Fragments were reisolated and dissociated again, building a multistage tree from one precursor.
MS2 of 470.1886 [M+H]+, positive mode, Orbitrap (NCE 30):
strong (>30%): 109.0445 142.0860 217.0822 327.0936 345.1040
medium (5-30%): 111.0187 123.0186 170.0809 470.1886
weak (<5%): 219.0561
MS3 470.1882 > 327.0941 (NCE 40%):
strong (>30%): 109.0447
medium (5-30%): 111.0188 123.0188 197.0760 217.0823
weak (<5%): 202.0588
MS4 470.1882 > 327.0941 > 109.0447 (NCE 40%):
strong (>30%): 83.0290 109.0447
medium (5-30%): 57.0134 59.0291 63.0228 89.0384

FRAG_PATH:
C25H26F2N3O4+ -(C7H13NO2)-> C18H13F2N2O2+ -(C11H7FN2O2)-> C7H6F+
FORMULA: C25H25F2N3O4
SMILES: COC(=O)C1CCN(C(=O)c2cn(Cc3cccc(F)c3)nc2OCc2cccc(F)c2)CC1
